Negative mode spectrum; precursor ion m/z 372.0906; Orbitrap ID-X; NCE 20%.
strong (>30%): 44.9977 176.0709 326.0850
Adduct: [M+HCOO]-. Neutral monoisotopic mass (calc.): 327.0929. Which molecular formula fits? C18H17NO3S. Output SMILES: Cc1ccccc1C(=O)NCC(O)c1ccc(-c2ccsc2)o1.
